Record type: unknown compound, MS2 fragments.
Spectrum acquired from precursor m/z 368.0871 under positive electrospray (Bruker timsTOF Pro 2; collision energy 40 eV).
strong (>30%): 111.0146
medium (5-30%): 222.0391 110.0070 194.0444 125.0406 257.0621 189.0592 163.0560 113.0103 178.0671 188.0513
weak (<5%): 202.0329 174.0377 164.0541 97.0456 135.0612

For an [M+H]+ ion, the uncharged species has mass 368.0871 - 1.0073 = 367.0798 Da.
Exam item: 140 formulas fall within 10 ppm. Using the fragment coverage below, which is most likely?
C14H17F4N3S2 -0.5 ppm, 100%
C13H13F4N3O5 +1.9 ppm, 100%
C19H14FN3O2S +2.0 ppm, 98%
Equal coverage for C19H14FN3O2S and C14H17F4N3S2 in the MS/MS; the formula we report is C19H14FN3O2S (+2.0 ppm, RDBE 14).
The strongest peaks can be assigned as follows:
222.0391 C11H9FNOS+, loss of C8H6N2O
194.0444 C10H9FNS+, loss of C9H6N2O2
174.0377 C10H8NS+, loss of C9H7FN2O2
125.0406 C7H6FO+, loss of C12H9N3OS
97.0456 C6H6F+, loss of C13H9N3O2S
Here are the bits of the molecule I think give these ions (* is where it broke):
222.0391 *Cc1csc(COc2ccc(F)cc2)n1
125.0406 *COc1ccc(F)cc1
97.0456 *c1ccc(F)cc1
Match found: C19H14FN3O2S / O=c1c2ccccc2ncn1Cc1csc(COc2ccc(F)cc2)n1
